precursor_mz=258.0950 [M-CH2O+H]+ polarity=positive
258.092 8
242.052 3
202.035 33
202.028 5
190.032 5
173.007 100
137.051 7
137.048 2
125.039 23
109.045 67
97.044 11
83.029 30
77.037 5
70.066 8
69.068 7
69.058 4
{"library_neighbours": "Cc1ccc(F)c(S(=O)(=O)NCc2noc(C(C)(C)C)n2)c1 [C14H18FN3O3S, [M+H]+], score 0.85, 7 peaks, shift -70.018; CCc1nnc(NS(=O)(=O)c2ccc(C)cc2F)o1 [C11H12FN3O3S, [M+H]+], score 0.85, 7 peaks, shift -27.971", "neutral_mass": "287.0991", "formula": "C13H18FNO3S", "smiles": "C1CCOC1CCNS(=O)(=O)c1ccc(C)cc1F", "instrument": "Bruker timsTOF Pro 2", "collision_energy": "20/40/60 eV combined", "ccs": "148.7"}
